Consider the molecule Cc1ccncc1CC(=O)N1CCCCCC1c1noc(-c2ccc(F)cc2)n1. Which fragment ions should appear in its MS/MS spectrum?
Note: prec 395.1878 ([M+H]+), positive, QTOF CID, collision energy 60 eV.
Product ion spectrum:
77.0395 (99) | 79.0551 (98) | 81.0707 (40) C6H9+ | 95.0298 (66) C6H4F+ | 98.0969 (999) C6H12N+ | 106.0657 (607) C7H8N+ |
123.0246 (129) | 134.0608 (276)
